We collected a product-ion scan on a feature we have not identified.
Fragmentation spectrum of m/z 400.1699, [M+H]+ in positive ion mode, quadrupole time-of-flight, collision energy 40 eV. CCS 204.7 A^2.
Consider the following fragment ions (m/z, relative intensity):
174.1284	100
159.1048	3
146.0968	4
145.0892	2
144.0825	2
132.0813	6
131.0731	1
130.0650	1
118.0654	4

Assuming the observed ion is [M+H]+, M is 400.1699 - 1.0073 = 399.1626 Da.
How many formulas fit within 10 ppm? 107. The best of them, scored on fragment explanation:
C21H23ClFN5 +0.1 ppm, 100%
C29H21NO +0.8 ppm, 100%
C21H25N3O3S +2.4 ppm, 100%
C13H21N9O6 +2.9 ppm, 100%
C17H25N3O8 -3.9 ppm, 100%
The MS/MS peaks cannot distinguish C21H25N3O3S from C29H21NO. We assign C21H25N3O3S (+2.4 ppm error, RDBE 11).
Key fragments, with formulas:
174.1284 C12H16N+, loss of C9H10N2O3S
159.1048 C11H13N+, loss of C10H13N2O3S
146.0968 C10H12N+, loss of C11H14N2O3S
132.0813 C9H10N+, loss of C12H16N2O3S
118.0654 C8H8N+, loss of C13H18N2O3S
The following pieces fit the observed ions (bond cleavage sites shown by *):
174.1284 *CN1CCCCCc2ccccc21
159.1048 *N1CCCCCc2ccccc21
118.0654 *c1ccc2c(c1)CCN2*
Final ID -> NS(=O)(=O)c1ccc2c(c1)CCN2C(=O)CN1CCCCCc2ccccc21 | C21H25N3O3S
